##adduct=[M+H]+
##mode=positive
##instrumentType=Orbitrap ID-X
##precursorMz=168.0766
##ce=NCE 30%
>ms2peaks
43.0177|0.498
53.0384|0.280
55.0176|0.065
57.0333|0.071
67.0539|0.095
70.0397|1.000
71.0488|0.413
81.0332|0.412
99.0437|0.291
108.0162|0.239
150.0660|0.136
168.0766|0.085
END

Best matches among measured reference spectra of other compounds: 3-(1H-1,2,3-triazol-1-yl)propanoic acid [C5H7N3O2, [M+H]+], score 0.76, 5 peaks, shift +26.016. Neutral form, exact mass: 167.0695. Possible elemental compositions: C7H9N3O2 (-0.9 ppm). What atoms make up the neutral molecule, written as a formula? C7H9N3O2. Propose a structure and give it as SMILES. O=C(O)C1CC(n2ccnn2)C1.
